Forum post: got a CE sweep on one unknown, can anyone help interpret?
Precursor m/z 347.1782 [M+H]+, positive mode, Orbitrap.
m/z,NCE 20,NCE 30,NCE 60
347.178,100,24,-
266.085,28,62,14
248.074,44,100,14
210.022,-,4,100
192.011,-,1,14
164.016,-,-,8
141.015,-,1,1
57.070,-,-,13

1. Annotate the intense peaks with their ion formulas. 248.074 C13H14NO2S+, 192.011 C9H6NO2S+, 57.070 C4H9+
2. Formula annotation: C19H26N2O2S
3. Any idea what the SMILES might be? N1(C(=O)c2c(C)sc3ccn(CC(C)C)c(=O)c23)CCCCCC1
4. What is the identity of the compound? 3-(AZEPANE-1-CARBONYL)-2-METHYL-5-(2-METHYLPROPYL)-4H,5H-THIENO[3,2-C]PYRIDIN-4-ONE
